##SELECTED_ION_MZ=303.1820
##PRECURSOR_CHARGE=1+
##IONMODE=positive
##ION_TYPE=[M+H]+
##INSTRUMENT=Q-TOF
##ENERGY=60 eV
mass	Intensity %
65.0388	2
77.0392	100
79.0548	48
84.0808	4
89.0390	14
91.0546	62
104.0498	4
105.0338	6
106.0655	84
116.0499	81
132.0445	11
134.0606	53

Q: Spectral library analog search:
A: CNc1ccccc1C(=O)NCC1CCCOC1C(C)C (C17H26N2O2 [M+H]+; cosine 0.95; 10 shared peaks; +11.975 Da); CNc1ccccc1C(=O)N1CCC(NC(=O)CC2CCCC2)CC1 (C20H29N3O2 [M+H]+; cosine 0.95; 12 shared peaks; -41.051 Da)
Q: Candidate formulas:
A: C9H22N10S (-0.8 ppm), C16H22N4O2 (+1.5 ppm), C11H22F4N4O (+5.8 ppm), C13H26N4O2S (-9.7 ppm); 16 CHNOPSFCl formulas within 10 ppm
Q: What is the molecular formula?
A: C16H22N4O2
Q: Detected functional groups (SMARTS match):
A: amide; aniline nitrogen; urea; benzene ring; piperidine
Q: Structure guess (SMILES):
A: CNc1ccccc1C(=O)N1CCC(N2CCNC2=O)CC1
